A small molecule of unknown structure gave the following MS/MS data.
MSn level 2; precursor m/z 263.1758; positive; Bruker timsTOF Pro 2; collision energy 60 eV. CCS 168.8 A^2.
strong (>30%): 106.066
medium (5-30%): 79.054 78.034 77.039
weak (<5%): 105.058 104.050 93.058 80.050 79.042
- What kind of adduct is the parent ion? [M+H]+
- Assigned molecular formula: C15H22N2O2
- SMILES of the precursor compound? CC(O)C1CCN(C(=O)CCc2ccncc2)CC1
